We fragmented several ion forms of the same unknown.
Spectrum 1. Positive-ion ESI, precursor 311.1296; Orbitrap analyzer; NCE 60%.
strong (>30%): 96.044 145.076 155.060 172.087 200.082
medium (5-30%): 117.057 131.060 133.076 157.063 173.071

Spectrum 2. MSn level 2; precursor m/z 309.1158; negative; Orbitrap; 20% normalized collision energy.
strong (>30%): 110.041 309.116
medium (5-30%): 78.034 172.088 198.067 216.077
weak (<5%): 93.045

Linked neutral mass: 310.1223 from 311.1296 as [M+H]+; 310.1231 from 309.1158 as [M-H]-
Formula	C17H15FN4O
Fragments	from the [M+H]+ precursor, 200.082 C11H10N3O+, 172.087 C10H10N3+, 157.063 C9H7N3+, 155.060 C10H7N2+
Smiles	CCc1c(C(=O)Nc2cccc(F)c2)cnn1-c1ccccn1
